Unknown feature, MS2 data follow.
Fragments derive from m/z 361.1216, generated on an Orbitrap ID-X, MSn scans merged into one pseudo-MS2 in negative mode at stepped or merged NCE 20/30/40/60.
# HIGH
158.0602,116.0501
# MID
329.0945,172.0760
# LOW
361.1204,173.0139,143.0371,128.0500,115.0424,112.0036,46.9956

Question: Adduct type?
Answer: [M-H]-
Question: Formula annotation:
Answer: C18H22N2O4S
Question: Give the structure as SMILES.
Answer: COC(=O)C(CCSC)NC(=O)Cn1cc(C(C)=O)c2ccccc21
